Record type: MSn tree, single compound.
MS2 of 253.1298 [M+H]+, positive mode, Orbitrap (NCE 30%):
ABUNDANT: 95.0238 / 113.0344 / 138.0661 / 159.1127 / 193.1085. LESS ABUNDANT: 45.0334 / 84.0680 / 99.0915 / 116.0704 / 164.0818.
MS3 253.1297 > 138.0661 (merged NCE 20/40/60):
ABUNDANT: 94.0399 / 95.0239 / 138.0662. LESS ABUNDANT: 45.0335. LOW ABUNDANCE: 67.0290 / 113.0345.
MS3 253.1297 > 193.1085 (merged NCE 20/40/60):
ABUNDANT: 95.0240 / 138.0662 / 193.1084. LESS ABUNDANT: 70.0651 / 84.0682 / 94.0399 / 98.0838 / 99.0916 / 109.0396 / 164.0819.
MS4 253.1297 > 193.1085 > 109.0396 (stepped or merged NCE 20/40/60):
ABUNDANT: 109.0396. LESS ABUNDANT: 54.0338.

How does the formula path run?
C11H17N4O3+ -(C5H9NO2)-> C6H8N3O+
C11H17N4O3+ -(C2H4O2)-> C9H13N4O+ -(C4H8N2)-> C5H5N2O+
- Formula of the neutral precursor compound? C11H16N4O3
- Output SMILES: COCC(=O)N1CCN(C(=O)c2ccn[nH]2)CC1
